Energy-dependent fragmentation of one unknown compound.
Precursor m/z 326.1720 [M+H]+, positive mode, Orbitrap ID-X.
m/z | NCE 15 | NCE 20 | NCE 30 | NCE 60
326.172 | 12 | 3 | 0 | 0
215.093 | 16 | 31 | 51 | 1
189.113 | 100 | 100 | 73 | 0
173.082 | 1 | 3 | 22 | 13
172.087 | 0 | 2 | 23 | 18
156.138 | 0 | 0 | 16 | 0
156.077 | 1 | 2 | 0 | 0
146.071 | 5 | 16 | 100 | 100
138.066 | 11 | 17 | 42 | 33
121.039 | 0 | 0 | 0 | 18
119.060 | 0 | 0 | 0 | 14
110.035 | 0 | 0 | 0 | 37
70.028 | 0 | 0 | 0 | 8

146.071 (C8H8N3+) becomes the base peak at high energy, while 189.113 (C10H13N4+) holds that role at low energy.
Q: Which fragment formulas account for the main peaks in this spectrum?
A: 215.093 C11H11N4O+, 189.113 C10H13N4+, 173.082 C9H9N4+, 172.087 C10H10N3+, 146.071 C8H8N3+, 138.066 C6H8N3O+, 121.039 C6H5N2O+, 119.060 C7H7N2+
Q: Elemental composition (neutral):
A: C16H19N7O
Q: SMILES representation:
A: CCn1cc(NC(=O)N2CCN(c3ccc(C#N)cn3)CC2)cn1
